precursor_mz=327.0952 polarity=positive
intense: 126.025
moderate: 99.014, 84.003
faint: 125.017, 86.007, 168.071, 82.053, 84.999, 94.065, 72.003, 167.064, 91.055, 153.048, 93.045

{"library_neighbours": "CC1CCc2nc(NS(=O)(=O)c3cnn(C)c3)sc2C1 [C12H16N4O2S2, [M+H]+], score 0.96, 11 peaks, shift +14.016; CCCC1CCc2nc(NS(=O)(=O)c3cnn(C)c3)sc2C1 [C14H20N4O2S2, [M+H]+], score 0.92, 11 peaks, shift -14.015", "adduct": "[M+H]+", "formula": "C13H18N4O2S2", "smiles": "N(c1nc2c(s1)CC(C)CC2)S(=O)(=O)c1cnn(CC)c1", "instrument": "Bruker timsTOF Pro 2", "collision_energy": "60 eV", "ccs": "177.4"}
